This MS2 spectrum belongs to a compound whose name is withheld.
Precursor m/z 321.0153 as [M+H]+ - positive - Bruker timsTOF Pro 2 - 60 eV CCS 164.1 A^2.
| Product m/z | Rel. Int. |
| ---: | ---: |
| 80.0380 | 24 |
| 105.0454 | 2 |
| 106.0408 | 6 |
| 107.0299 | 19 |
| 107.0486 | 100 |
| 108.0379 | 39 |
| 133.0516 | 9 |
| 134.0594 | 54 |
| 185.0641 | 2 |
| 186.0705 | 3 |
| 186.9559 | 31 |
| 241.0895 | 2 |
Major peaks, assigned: 186.9559 C7H5BrF+; 134.0594 C6H6N4+; 133.0516 C6H5N4+; 108.0379 C7H5F+; 107.0299 C7H4F+
Suggest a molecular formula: C13H10BrFN4
Groups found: aniline nitrogen; benzene ring; pyridine; pyrazole; aryl fluoride; aryl bromide
Which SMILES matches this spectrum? Fc1cccc(CNc2cnc3[nH]ncc3c2)c1Br
